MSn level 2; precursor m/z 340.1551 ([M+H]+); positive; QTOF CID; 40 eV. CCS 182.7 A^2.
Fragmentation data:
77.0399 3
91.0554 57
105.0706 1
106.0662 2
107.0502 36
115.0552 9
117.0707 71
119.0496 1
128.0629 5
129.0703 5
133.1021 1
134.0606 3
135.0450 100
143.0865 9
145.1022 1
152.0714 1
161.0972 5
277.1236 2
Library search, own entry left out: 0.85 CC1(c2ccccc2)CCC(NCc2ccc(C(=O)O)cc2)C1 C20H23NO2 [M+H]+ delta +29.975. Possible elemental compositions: C15H24F3NO2S (-0.5 ppm), C20H21NO4 (+2.3 ppm), C12H26ClN5O2S (-5.2 ppm), C12H23ClF5N3 (-6.6 ppm), C14H26ClNO6 (+8.7 ppm); 47 CHNOPSFCl formulas within 10 ppm. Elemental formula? C20H21NO4. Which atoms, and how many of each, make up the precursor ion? C20H22NO4+. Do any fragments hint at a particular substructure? 91.0554 = benzyl/tropylium, 77.0399 = phenyl. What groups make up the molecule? carboxylic acid, amide, benzene ring. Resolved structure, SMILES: O=C(O)c1ccc(CNC(=O)C2CCC(Cc3ccccc3)O2)cc1.
